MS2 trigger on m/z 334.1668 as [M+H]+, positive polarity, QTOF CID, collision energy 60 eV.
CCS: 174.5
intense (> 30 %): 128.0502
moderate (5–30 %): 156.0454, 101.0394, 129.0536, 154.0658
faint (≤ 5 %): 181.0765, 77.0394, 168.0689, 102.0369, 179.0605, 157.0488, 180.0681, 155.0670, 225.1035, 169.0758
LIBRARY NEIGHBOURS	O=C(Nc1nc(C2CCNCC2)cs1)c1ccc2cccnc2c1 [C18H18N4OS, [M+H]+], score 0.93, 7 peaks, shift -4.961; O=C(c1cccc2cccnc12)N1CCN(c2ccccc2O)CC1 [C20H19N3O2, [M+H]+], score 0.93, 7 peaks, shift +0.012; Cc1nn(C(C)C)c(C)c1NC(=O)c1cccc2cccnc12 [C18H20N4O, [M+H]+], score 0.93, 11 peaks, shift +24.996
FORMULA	C19H19N5O
PRECURSOR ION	C19H20N5O+
SMILES	Cc1nccc(N2CCN(C(=O)c3ccc4cccnc4c3)CC2)n1
NAME	7-[4-(2-methylpyrimidin-4-yl)piperazine-1-carbonyl]quinoline
